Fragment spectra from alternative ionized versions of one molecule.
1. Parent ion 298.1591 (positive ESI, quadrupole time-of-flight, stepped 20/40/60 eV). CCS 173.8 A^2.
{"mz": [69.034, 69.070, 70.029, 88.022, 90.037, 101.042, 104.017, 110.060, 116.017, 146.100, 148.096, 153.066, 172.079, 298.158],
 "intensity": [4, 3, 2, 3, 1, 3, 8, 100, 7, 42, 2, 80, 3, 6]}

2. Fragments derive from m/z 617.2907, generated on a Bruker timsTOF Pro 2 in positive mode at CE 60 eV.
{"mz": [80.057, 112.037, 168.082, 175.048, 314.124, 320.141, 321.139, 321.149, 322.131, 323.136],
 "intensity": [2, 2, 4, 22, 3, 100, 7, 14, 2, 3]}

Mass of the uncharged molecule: 297.1518 from 298.1591 as [M+H]+; 297.1507 from 617.2907 as [2M+Na]+.
Formula: C14H23N3O2S. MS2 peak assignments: from the [2M+Na]+ precursor, 320.141 C14H23N3NaO2S+; 175.048 C7H8N2NaO2+; 168.082 C7H15NNaS+. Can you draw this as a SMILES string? n1c(CNC(=O)N2CCSC(C(C)C)C2)oc(C)c1C.
